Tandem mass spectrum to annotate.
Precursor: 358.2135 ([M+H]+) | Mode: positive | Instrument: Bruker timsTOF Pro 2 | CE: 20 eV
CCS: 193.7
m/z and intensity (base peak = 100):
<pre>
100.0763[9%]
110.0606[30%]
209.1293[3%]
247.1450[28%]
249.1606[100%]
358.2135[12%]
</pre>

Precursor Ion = C20H28N3O3+
Formula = C20H27N3O3
Rdbe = 9
Smiles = Cc1cccc(CNC(=O)CN2CCC(OCc3c(C)noc3C)C2)c1
